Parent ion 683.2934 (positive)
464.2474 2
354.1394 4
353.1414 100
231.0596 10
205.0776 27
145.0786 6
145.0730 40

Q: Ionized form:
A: [2M+Na]+
Q: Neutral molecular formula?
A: C17H22N4OS
Q: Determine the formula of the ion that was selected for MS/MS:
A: C34H44N8NaO2S2+
Q: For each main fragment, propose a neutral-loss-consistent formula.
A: 353.1414 C17H22N4NaOS+; 205.0776 C9H14N2NaS+; 145.0730 C7H10N2Na+
Q: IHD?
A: 9
Q: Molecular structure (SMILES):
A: O=C(NCCc1ccccn1)Nc1nc2c(s1)CCCCCC2
Q: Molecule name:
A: 3-{4H,5H,6H,7H,8H,9H-cycloocta[d][1,3]thiazol-2-yl}-1-[2-(pyridin-2-yl)ethyl]urea
Q: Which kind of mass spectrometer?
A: Bruker timsTOF Pro 2
Q: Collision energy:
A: stepped 20/40/60 eV
Q: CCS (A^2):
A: 275.5
